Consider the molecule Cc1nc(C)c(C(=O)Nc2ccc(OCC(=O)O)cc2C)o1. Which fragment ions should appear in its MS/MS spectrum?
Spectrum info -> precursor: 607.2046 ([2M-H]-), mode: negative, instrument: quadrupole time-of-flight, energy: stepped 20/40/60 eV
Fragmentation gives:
(303.100; 100)
(245.094; 94)
(148.041; 7)
(259.110; 5)
